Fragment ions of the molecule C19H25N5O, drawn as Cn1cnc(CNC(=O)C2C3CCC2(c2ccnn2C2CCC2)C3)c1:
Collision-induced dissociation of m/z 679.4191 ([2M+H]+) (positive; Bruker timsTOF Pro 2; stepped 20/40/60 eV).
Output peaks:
<peaks>
340.2141  100% <C19H26N5O+>
286.1666  3% <C15H20N5O+>
147.0911  2% <C9H11N2+>
112.0886  2% <C5H10N3+>
95.0613  13% <C5H7N2+>
</peaks>
CCS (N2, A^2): 249.7
